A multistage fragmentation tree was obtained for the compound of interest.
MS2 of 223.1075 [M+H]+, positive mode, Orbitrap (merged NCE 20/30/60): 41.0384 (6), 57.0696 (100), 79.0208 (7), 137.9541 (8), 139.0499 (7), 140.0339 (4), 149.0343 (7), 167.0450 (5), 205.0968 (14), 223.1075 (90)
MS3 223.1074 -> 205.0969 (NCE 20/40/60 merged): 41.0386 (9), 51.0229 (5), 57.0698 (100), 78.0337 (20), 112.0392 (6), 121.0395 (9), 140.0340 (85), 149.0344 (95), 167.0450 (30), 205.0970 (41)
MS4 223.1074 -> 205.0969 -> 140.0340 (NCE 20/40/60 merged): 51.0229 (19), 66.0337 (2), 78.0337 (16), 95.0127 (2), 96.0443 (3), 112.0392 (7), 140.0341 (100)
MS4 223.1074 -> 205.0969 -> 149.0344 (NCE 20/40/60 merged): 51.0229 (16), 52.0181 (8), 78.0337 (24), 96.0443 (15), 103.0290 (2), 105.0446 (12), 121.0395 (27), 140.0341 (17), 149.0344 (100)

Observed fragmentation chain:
C11H15N2O3+ -(H2O)-> C11H13N2O2+ -(C4H8)-> C7H5N2O2+
1. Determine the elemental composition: C11H14N2O3
2. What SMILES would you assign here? CC(C)(C)C(=O)Nc1ccc(C(=O)O)cn1
